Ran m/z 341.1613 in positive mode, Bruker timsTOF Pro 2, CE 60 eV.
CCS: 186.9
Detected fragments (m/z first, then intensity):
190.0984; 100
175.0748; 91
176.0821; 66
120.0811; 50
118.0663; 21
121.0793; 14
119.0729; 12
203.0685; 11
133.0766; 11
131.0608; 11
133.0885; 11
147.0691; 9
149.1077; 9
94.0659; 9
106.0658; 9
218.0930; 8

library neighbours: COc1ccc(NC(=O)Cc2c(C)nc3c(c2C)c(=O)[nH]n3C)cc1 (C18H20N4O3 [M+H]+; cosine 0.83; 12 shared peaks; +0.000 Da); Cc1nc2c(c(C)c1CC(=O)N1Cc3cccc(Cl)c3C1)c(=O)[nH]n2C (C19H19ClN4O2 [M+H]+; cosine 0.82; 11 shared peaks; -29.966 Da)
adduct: [M+H]+
formula: C18H20N4O3
groups: amide, methoxy, benzene ring, pyridine, pyrazole
smiles: COc1cccc(NC(=O)Cc2c(C)nc3c(c2C)c(=O)[nH]n3C)c1
